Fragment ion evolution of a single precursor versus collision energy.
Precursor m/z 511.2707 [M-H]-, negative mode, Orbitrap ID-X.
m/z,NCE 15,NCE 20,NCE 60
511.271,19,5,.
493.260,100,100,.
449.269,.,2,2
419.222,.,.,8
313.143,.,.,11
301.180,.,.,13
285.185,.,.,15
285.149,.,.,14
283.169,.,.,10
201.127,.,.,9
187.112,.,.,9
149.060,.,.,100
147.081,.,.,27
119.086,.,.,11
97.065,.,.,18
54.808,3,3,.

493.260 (C30H37O6-) rules the low-energy spectrum, and 149.060 (C9H9O2-) rules the high-energy one.
{"formula": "C30H40O7", "np_class": "Terpenoids; Triterpenoids", "smiles": "CC(=CC(=O)CC(C)C(=O)O)C1CC(=O)C2(C)C3=C(C(=O)CC12C)C1(C)CCC(=O)C(C)(C)C1CC3O", "name": "Ganoderenic Acid D", "reported_from": "Ganoderma lucidum, Ganoderma applanatum and 1 more"}
